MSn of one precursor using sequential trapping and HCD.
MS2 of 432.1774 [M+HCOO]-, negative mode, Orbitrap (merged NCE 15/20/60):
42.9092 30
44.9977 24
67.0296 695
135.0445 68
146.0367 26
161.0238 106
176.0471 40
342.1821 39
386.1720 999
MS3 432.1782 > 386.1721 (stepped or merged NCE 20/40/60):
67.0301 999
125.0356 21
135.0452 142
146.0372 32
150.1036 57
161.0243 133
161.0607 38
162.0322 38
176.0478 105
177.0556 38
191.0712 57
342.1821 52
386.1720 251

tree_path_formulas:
C21H26N3O7- -(CH2O2)-> C20H24N3O5-
formula: C20H25N3O5
smiles: COc1cccc(CCC(=O)N2CCC(n3cc(C(=O)O)cn3)CC2)c1OC
